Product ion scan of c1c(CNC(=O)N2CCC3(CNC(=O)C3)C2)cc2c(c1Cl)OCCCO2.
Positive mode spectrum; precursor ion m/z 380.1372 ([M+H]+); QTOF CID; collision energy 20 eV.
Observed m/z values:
113.0723 (179, C5H9N2O+), 124.0766 (23, C7H10NO+), 125.0720 (29, C6H9N2O+), 141.0117 (27, C7H6ClO+), 141.1009 (25), 167.0826 (566), 196.1093 (673), 197.0365 (999, C10H10ClO2+), 199.0293 (24), 380.1375 (782, C18H23ClN3O4+)
Ion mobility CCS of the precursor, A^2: 192.5
